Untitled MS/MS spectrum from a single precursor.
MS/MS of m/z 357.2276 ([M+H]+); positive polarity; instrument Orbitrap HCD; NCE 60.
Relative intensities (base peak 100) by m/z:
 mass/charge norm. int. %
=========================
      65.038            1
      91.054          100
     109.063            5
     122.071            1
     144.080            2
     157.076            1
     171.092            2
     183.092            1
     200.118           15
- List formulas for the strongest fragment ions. 200.118 C12H14N3+, 109.063 C5H7N3+, 91.054 C7H7+
- Motif-indicating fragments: 91.054 = benzyl/tropylium
- Formula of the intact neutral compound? C20H28N4O2
- Total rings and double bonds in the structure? 9
- Annotation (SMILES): O=C(NC(C)C1CCOCC1)C(N)Cc1cn(Cc2ccccc2)cn1
